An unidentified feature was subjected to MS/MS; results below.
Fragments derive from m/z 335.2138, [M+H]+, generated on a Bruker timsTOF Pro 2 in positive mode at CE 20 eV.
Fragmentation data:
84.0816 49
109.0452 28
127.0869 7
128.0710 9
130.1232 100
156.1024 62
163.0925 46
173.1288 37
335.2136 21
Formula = C19H27FN2O2
Smiles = CCOC1CCN(C(=O)NC(c2ccc(F)cc2)C2CCC2)CC1
